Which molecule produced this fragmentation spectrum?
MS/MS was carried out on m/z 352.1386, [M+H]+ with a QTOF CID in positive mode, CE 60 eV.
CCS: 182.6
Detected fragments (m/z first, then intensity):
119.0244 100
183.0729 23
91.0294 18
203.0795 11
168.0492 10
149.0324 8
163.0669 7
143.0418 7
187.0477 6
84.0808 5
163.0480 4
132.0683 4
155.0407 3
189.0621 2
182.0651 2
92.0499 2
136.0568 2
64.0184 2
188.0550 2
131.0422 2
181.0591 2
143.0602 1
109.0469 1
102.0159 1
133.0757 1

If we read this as [M+H]+, the neutral should be 352.1386 - 1.0073 = 351.1313 Da.
Searched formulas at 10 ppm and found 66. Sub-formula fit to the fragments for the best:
C13H17F4N5O2 -1.5 ppm, 99%
C16H16F3N5O +1.8 ppm, 100%
C12H18N9O2P -2.2 ppm, 99%
Taking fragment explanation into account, C16H16F3N5O ranks highest (+1.8 ppm; RDBE 10).
Annotated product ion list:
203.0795 C9H10F3N2+, loss of C7H7N3O
187.0477 C8H6F3N2+, loss of C8H11N3O
183.0729 C9H9F2N2+, loss of C7H8FN3O
163.0669 C9H8FN2+, loss of C7H9F2N3O
149.0324 C5H4F3N2+, loss of C11H13N3O
143.0418 C6H5F2N2+, loss of C10H12FN3O
119.0244 C6H3N2O+, loss of C10H14F3N3
91.0294 C5H3N2+, loss of C11H14F3N3O
84.0808 C5H10N+, loss of C11H7F3N4O
Fragment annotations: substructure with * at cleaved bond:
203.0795 *CC1CCc2nc(C(F)(F)F)cn2C1
187.0477 *C1CCc2nc(C(F)(F)F)cn2C1
119.0244 *C(=O)c1c[nH]c(C#N)c1
91.0294 *c1c[nH]c(C#N)c1
Candidate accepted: CN(CC1CCc2nc(C(F)(F)F)cn2C1)C(=O)c1c[nH]c(C#N)c1, C16H16F3N5O.
Why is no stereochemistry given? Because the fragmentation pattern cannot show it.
